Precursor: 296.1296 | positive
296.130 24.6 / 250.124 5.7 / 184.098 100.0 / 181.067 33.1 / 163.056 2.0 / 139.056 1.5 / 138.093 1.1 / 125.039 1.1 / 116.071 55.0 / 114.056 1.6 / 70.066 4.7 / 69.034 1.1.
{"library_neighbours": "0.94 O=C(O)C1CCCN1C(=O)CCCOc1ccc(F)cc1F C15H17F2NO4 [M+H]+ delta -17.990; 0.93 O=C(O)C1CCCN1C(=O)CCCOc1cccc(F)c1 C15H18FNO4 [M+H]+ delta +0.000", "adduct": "[M+H]+", "formula": "C15H18FNO4", "precursor_ion": "C15H19FNO4+", "fragments": "250.124 C14H17FNO2+, 181.067 C10H10FO2+, 116.071 C5H10NO2+, 70.066 C4H8N+", "smiles": "O=C(O)C1CCCN1C(=O)CCCOc1ccccc1F", "name": "(2R)-1-[4-(2-fluorophenoxy)butanoyl]pyrrolidine-2-carboxylic acid", "instrument": "Bruker timsTOF Pro 2", "collision_energy": "20 eV", "ccs": "165.8"}
